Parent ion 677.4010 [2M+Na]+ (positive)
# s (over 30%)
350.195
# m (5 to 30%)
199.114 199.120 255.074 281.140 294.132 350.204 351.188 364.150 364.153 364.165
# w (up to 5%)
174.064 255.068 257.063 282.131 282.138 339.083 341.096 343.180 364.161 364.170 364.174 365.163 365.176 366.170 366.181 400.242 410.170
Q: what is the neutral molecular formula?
C18H25N5O
Which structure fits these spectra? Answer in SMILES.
CCc1cc(NC(=O)N2CCCC(Nc3ccccc3)C2)n(C)n1
Instrument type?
Bruker timsTOF Pro 2
Energy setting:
40 eV
Collision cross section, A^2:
252.2
